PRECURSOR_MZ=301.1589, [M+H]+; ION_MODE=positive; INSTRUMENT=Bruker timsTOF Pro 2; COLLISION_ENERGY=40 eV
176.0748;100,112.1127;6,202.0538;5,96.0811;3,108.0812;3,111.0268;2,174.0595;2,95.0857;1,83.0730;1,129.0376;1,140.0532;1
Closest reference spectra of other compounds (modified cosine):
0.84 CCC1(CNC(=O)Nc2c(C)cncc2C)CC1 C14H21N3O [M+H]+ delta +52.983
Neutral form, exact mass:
300.1508
What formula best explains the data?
C14H24N2O3S
What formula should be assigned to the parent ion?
C14H25N2O3S+
Identify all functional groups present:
sulfone, urea, pyrrolidine
In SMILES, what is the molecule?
C(=O)(NC1CC(C)(C)C1)N1CC2CS(=O)(=O)CC2(C)C1
